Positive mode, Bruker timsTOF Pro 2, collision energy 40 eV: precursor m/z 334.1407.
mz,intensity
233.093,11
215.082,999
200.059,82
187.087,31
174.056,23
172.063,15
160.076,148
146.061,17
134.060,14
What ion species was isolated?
[M+H]+
Formula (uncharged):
C16H19N3O5
Top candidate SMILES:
COc1cccc(-c2nc(C(=O)NCC(C)(O)C(=O)O)c(C)[nH]2)c1
